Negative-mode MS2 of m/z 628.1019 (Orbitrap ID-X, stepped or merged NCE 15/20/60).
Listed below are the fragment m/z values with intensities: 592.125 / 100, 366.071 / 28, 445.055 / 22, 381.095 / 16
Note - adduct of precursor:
[M+Cl]-
Neutral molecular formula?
C34H27NO5S2
Unsaturation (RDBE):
22
Report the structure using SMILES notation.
s1c(C(=O)NCc2ccc(C)cc2)cc2c1-c1ccc(-c3ccccc3C(=O)c3ccc(OC)cc3)cc1S(=O)(=O)C2
